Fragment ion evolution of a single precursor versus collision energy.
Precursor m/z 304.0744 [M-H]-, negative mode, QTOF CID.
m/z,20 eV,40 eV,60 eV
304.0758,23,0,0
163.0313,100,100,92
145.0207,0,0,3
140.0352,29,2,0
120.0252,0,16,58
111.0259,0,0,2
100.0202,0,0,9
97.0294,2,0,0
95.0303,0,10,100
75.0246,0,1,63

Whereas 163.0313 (C8H4FN2O-) is the most intense fragment under gentle conditions, 95.0303 (C6H4F-) prevails under harsh ones.
Q: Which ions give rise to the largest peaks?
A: 163.0313 C8H4FN2O-; 140.0352 C6H6NO3-; 95.0303 C6H4F-
Q: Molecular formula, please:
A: C14H12FN3O4
Q: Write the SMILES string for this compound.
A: c1cc(F)cc(-c2nc(C(=O)NC3CC(C(=O)O)C3)no2)c1
Q: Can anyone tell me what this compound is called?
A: (1r,3r)-3-[5-(3-fluorophenyl)-1,2,4-oxadiazole-3-amido]cyclobutane-1-carboxylic acid
